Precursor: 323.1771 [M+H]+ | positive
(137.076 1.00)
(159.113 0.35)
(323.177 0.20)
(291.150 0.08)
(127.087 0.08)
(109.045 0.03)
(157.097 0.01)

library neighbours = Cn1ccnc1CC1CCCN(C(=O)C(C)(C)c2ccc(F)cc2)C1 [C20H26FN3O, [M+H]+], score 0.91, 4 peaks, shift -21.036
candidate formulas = C19H27ClO2 (-0.4 ppm), C17H23FN2O3 (+1.7 ppm), C15H25F3N2S (+2.4 ppm), C11H24FN6O2P (+4.9 ppm), C20H22N2O2 (+5.3 ppm); 27 CHNOPSFCl formulas within 10 ppm
formula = C17H23FN2O3
fragments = 291.150 C16H20FN2O2+; 159.113 C7H15N2O2+; 137.076 C9H10F+; 127.087 C6H11N2O+; 109.045 C7H6F+
rdbe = 7
smiles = COC(=O)N1CCCN(C(=O)C(C)(C)c2cccc(F)c2)CC1
instrument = Bruker timsTOF Pro 2
collision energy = 20 eV
ccs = 169.2
